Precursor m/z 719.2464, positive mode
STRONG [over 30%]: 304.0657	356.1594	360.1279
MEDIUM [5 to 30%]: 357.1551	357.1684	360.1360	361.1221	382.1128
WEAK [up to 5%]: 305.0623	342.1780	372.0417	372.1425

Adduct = [2M+H]+
Formula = C19H21NO4S
Groups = carboxylic acid, amide, benzene ring
Smiles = CC(C)(C)S(=O)Cc1cccc(NC(=O)c2ccc(C(=O)O)cc2)c1
Instrument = Bruker timsTOF Pro 2
Collision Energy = 20 eV
Ccs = 262.8
